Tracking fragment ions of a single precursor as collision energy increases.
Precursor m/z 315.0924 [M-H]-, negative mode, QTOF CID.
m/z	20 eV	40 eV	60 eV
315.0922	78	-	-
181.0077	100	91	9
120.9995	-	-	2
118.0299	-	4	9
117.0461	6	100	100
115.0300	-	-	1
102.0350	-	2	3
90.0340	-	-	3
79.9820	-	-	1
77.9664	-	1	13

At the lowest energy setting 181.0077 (C7H5N2O2S-) is the base peak; at the highest, 117.0461 (C7H5N2-) is.
{"fragments": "181.0077 C7H5N2O2S-, 117.0461 C7H5N2-, 77.9664 NO2S-", "formula": "C15H16N4O2S", "smiles": "N#Cc1cccc(S(=O)(=O)NCc2cnn3c2CCCC3)c1"}
